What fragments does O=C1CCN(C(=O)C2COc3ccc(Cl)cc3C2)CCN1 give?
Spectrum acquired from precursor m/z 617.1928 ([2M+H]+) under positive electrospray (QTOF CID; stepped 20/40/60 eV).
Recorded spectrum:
309.101 <100%>
267.090 <3%>
167.027 <12%>
115.088 <20%>
97.077 <4%>
86.060 <4%>
CCS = 227.1
